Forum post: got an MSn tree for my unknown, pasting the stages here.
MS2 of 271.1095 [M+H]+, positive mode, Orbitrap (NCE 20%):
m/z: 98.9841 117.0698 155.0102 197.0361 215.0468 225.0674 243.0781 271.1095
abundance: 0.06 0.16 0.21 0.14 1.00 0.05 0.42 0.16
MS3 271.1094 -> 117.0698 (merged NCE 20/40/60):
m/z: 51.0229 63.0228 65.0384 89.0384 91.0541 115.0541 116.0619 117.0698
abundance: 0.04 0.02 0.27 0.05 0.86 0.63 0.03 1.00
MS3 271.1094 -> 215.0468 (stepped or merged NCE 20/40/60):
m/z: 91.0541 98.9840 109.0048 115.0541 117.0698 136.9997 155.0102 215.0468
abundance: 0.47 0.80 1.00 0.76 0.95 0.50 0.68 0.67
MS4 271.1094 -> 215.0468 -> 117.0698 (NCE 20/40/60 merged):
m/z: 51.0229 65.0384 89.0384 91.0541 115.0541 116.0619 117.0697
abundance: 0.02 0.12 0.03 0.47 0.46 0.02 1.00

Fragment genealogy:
C13H20O4P+ -(C4H11O4P)-> C9H9+
C13H20O4P+ -(C4H8)-> C9H12O4P+ -(H3O4P)-> C9H9+
Assigned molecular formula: C13H19O4P
What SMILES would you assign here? CCOP(=O)(OCC)C(C)C(=O)c1ccccc1
